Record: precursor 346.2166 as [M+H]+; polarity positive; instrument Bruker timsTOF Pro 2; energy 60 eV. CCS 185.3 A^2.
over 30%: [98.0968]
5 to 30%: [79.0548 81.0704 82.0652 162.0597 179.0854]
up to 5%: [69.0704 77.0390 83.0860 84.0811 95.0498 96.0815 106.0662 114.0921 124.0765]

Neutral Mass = 345.2086
Precursor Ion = C16H32N3O3S+
Fragments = 98.0968 C6H12N+, 82.0652 C5H8N+, 81.0704 C6H9+
Diagnostic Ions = 84.0811 = tetrahydropyridinium (piperidine type)
Formula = C16H31N3O3S
Rdbe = 3
Groups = sulfonamide; urea; piperidine
Smiles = CC1(C)CCC(CNC(=O)N2CCC(CS(N)(=O)=O)CC2)CC1
